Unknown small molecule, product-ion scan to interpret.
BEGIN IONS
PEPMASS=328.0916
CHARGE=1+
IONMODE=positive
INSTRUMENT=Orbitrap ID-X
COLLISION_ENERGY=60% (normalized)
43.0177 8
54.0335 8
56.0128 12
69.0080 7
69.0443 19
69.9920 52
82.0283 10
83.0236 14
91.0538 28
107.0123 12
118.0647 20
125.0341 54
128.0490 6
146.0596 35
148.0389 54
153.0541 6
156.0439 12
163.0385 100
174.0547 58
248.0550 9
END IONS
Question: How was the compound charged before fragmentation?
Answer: [M+H]+
Question: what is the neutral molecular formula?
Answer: C16H13N3O5
Question: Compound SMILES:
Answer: Cc1cc(NC(=O)c2cc(-c3ccc4c(c3)OCCO4)on2)no1
Question: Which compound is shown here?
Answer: 5-(2,3-dihydro-1,4-benzodioxin-6-yl)-N-(5-methyl-1,2-oxazol-3-yl)-1,2-oxazole-3-carboxamide
